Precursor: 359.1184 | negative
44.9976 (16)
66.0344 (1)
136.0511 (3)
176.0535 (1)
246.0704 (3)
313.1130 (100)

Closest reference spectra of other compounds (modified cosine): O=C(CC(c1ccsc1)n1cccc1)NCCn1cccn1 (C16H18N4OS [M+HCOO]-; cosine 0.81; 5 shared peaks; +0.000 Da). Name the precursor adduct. [M+HCOO]-. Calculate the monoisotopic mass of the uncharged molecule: 314.1201. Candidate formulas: C16H18N4OS (+0.2 ppm), C12H21ClF2N2O3 (-2.2 ppm), C11H18F4N4S (+4.4 ppm); 20 CHNOPSFCl formulas within 5 ppm. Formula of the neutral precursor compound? C16H18N4OS. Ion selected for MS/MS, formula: C17H19N4O3S-. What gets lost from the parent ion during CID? CH2O2 (formic acid from the adduct) to 313.1130. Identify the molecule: EiM08-39301. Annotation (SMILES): Cc1n[nH]c(C)c1NC(=O)CC(c1ccsc1)n1cccc1. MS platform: Orbitrap ID-X. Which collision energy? 20% (normalized).
